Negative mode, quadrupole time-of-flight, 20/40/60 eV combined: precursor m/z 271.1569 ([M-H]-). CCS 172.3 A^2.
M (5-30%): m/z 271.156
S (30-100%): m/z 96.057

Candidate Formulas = C7H22ClFN8 (+0.7 ppm), C15H20N4O (+1.7 ppm), C10H20F4N4 (+6.5 ppm), C9H22F2N4O3 (-6.7 ppm), C8H17FN10 (+7.4 ppm); 10 CHNOPSFCl formulas within 10 ppm
Formula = C15H20N4O
Groups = amide, benzene ring
Smiles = c1c(C)ccc(NC(=O)CCn2nc(C)nc2C)c1C
Name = 3-(3,5-dimethyl-1H-1,2,4-triazol-1-yl)-N-(2,4-dimethylphenyl)propanamide
